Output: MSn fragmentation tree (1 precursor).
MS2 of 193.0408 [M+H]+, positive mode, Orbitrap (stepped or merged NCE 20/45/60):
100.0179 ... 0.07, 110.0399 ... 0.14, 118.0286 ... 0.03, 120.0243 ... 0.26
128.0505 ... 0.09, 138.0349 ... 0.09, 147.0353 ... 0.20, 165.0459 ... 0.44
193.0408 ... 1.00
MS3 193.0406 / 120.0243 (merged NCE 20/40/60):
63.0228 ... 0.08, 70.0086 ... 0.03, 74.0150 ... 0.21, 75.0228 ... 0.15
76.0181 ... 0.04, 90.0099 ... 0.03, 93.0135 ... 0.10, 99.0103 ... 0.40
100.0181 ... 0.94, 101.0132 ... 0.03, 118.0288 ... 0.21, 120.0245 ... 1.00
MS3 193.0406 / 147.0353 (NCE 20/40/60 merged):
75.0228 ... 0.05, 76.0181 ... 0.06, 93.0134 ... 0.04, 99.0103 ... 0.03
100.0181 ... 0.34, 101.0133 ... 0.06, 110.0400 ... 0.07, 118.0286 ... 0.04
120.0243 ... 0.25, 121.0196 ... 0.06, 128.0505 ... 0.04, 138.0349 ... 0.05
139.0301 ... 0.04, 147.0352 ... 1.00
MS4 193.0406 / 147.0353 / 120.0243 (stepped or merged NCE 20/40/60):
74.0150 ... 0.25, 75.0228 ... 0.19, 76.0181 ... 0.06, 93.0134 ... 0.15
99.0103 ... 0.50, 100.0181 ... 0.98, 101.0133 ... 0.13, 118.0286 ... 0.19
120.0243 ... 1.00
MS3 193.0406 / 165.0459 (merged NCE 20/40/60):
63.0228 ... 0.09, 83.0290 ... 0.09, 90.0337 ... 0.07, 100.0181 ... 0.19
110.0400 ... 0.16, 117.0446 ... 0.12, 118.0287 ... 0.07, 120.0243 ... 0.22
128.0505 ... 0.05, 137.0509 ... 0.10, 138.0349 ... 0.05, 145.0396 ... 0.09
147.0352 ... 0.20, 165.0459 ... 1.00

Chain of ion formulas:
C9H6FN2O2+, minus CH2O2 gives C8H4FN2+, minus CHN gives C7H3FN+
C9H6FN2O2+, minus CO gives C8H6FN2O+
Neutral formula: C9H5FN2O2
Putative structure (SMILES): O=C(O)c1ccnc2cc(F)cnc12
